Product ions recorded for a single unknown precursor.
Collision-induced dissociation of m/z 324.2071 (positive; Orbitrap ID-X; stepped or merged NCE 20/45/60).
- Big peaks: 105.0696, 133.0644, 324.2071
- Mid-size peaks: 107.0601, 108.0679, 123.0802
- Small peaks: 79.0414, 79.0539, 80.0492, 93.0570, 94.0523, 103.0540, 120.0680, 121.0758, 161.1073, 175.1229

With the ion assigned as [M+H]+, the free molecule has mass 324.2071 - 1.0073 = 323.1998.
Got 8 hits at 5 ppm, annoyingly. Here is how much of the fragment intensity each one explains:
C20H25N3O +0.2 ppm, 100%
C17H26FN3O2 -3.3 ppm, 100%
C18H30NO2P -4.9 ppm, 87%
Equal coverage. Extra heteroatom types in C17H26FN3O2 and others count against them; C20H25N3O stands (+0.2 ppm, RDBE 10).
Fragment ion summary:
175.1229 C11H15N2+, loss of C9H11NO
133.0644 C9H9O+, loss of C11H17N3
108.0679 C6H8N2+, loss of C14H18NO
107.0601 C6H7N2+, loss of C14H19NO
105.0696 C8H9+, loss of C12H17N3O
Candidate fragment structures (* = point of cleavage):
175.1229 *CC1CCN(c2ccncc2)CC1
133.0644 *C(=O)c1cc(C)ccc1C
105.0696 *c1cc(C)ccc1C
So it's c1(C)ccc(C)cc1C(=O)NCC1CCN(c2ccncc2)CC1, which fits C20H25N3O.
